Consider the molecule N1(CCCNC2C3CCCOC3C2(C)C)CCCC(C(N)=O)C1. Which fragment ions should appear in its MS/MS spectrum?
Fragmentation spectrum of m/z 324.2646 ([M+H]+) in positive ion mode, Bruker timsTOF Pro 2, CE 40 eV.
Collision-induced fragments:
79.055:3[C6H7+] 83.049:10[C5H7O+] 84.081:4[C5H10N+] 93.071:12[C7H9+] 95.086:5[C7H11+] 97.065:9[C6H9O+] 98.060:5[C5H8NO+] 112.077:5[C6H10NO+] 121.102:6[C9H13+] 124.113:4[C8H14N+] 139.112:21[C9H15O+] 141.103:62[C7H13N2O+] 168.139:3[C10H18NO+] 169.134:100[C9H17N2O+] 196.170:41[C12H22NO+] 324.265:6[C18H34N3O2+]
Collision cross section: 174.2
